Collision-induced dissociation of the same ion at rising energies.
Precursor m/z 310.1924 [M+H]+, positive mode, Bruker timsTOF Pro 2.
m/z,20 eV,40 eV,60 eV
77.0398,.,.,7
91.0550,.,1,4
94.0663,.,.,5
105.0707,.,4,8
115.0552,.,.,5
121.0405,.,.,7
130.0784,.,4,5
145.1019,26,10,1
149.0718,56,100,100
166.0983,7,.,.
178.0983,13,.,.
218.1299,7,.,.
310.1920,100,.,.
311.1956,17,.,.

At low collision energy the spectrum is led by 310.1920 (C19H24N3O+); at high energy, 149.0718 (C8H9N2O+) takes over.
{"fragments": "178.0983 C9H12N3O+, 149.0718 C8H9N2O+, 145.1019 C11H13+", "formula": "C19H23N3O", "smiles": "Cc1ccccc1C1CCCN1C(=O)c1[nH]nc2c1CCCC2"}
